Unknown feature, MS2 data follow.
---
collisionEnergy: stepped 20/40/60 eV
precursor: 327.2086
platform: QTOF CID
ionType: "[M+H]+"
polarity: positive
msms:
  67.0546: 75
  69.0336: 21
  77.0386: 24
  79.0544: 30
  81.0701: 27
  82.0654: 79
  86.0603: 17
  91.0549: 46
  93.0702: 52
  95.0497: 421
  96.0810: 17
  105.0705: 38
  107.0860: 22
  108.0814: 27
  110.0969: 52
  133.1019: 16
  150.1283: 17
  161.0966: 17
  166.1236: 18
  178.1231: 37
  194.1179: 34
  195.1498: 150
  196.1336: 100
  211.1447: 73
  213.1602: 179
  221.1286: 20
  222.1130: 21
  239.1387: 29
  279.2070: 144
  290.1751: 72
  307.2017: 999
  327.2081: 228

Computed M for [M+H]+: 327.2086 - 1.0073 = 326.2013
Candidate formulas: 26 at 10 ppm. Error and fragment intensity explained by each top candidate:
C10H27FN8OS +0.2 ppm, 76%
C17H27FN2O3 +2.3 ppm, 98%
C15H24F2N6 -5.3 ppm, 77%
C10H24F2N8O2 +7.0 ppm, 74%
m/z 213.1602 fits C17H27FN2O3 (as C11H21N2O2+) and rules out C15H24F2N6.
In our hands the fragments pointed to C17H27FN2O3: +2.3 ppm, RDBE 5.
Peak-by-peak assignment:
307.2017 C17H27N2O3+, loss of hydrogen fluoride (FH)
279.2070 C16H27N2O2+, loss of CHFO
213.1602 C11H21N2O2+, loss of C6H7FO
211.1447 C11H19N2O2+, loss of C6H9FO
196.1336 C11H18NO2+, loss of C6H10FNO
82.0654 C5H8N+, loss of C12H20FNO3
67.0546 C5H7+, loss of C12H21FN2O3
Substructures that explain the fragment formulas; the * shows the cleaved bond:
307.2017 *C1(C(=O)N2CCC(CC3OCCC3C(N)=O)CC2)CCCC1
213.1602 *N1CCC(CC2OCCC2C(N)=O)CC1
211.1447 *N1CCC(CC2OCCC2C(N)=O)CC1
82.0654 *C1CCN(*)CC1
Pretty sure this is NC(=O)C1CCOC1CC1CCN(C(=O)C2(F)CCCC2)CC1 - formula checks out as C17H27FN2O3.
